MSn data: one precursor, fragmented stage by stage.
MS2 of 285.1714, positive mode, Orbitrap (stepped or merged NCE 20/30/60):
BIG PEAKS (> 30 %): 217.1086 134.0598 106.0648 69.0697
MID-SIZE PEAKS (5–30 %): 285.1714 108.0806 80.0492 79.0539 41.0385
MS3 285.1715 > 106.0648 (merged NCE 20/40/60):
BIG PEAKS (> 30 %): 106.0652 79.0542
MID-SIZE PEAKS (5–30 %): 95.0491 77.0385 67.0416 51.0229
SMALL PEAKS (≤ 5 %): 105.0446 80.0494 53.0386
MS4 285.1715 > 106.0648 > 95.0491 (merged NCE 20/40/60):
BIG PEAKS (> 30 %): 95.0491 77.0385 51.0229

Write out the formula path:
C16H21N4O+ -(C9H13N3O)-> C7H8N+
1. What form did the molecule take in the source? [M+H]+
2. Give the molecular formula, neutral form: C16H20N4O
3. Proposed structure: c1cc(C(=O)Nc2cnn(C(C)C3CC3)c2)c(C2CC2)[nH]1
